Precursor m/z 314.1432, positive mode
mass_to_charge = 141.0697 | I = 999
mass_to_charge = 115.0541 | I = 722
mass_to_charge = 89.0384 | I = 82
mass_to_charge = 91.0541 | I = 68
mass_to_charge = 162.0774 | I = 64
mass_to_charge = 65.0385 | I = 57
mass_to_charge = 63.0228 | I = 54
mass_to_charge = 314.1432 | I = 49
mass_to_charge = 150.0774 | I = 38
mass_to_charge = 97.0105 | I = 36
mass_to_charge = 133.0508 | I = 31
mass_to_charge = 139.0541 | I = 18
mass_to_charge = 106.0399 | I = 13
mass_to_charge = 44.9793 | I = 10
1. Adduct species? [M+H]+
2. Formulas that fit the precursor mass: C16H19N5S (-0.6 ppm), C15H21ClFN3O (+0.7 ppm), C17H25Cl2N (-1.5 ppm), C13H17F2N5O2 (+2.8 ppm), C15H23NO4S (+3.7 ppm); 16 CHNOPSFCl formulas within 5 ppm
3. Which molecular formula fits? C16H19N5S
4. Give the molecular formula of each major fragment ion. 141.0697 C11H9+; 91.0541 C7H7+
5. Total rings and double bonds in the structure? 10
6. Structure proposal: Cn1nnnc1SCCCNCc1cccc2ccccc12
7. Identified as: 3-[(1-methyl-1H-tetrazol-5-yl)sulfanyl]-N-(naphthalen-1-ylmethyl)propan-1-amine
8. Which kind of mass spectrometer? Orbitrap ID-X, MSn scans merged into one pseudo-MS2
9. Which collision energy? stepped or merged NCE 20/30/40/45/60
